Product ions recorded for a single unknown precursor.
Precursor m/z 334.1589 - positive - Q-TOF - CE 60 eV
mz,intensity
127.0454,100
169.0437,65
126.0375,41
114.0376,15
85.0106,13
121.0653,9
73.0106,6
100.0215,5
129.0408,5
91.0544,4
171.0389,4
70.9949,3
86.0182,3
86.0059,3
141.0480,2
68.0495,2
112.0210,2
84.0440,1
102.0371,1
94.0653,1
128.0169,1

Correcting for [M+H]+, the parent compound comes out at 334.1589 - 1.0073 = 333.1516 Da.
Elemental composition C17H23N3O2S (+1.6 ppm, RDBE 8), picked from 45 formulas within 10 ppm.
The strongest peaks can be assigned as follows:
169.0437 C7H9N2OS+, loss of C10H15NO
127.0454 C6H9NS+, loss of C11H15N2O2
126.0375 C6H8NS+, loss of C11H16N2O2
121.0653 C8H9O+, loss of C9H15N3OS
114.0376 C5H8NS+, loss of C12H16N2O2
100.0215 C4H6NS+, loss of C13H18N2O2
91.0544 C7H7+, loss of C10H17N3O2S; benzyl/tropylium
Which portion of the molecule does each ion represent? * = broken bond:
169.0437 *C(=O)NCc1sc(C)nc1C
127.0454 *Cc1sc(C)nc1C
126.0375 *Cc1sc(C)nc1C
121.0653 *Cc1cccc(OC)c1
With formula C17H23N3O2S, the structure that explains the spectrum is COc1cccc(CC(C)NC(=O)NCc2sc(C)nc2C)c1.
Why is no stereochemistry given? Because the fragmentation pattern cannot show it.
